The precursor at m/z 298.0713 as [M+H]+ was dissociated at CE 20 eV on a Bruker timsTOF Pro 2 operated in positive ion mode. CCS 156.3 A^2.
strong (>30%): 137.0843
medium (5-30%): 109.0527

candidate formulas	C9H17ClN3O4P (-1.7 ppm), C14H13F2NO2S (+1.7 ppm), C12H12F5NS (+10.0 ppm); 47 CHNOPSFCl formulas within 10 ppm
formula	C14H13F2NO2S
name	2-[(2,5-difluorobenzenesulfinyl)methyl]-6-ethoxypyridine
smiles	CCOc1cccc(CS(=O)c2cc(F)ccc2F)n1
